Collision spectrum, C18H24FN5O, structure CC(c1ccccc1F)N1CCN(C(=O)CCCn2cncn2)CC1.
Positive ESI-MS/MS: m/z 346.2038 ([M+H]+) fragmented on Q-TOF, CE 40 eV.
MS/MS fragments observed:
123.0612,100 = C8H8F+|155.1188,98 = C8H15N2O+|277.1710,56 = C16H22FN2O+|103.0549,32|85.0765,21 = C4H9N2+|207.1296,12 = C12H16FN2+|154.1102,8|111.0683,5|77.0388,5 = C6H5+
Collision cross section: 174.7
